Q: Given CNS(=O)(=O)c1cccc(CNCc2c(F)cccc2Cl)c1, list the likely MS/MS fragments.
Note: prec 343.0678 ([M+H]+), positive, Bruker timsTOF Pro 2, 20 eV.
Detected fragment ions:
143.006 <100> <C7H5ClF+>; 155.017 <19> <C7H7O2S+>; 184.043 <63> <C8H10NO2S+>; 199.054 <9>; 343.068 <83> <C15H17ClFN2O2S+>
Ion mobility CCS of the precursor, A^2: 177.2
